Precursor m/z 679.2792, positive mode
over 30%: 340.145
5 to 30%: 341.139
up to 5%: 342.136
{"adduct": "[2M+H]+", "formula": "C14H21N5O3S", "instrument": "Bruker timsTOF Pro 2", "collision_energy": "20 eV", "ccs": "237.3"}
